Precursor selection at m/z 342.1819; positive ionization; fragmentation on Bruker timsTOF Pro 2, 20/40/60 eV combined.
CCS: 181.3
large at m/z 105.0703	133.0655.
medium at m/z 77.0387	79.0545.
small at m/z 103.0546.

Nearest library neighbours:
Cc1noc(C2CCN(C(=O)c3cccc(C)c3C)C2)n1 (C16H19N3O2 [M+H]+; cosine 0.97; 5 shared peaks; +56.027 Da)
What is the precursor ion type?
[M+H]+
Which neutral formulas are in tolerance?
C19H23N3O3 (+2.0 ppm), C9H21F2N9O3 (+3.2 ppm), C14H24ClN7O (+4.5 ppm), C9H21F6N7 (-4.8 ppm); 42 CHNOPSFCl formulas within 10 ppm
Elemental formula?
C19H23N3O3
Structural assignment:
Cc1cc(C(=O)N2CCCC(NC(=O)c3c(C)cccc3C)C2)on1
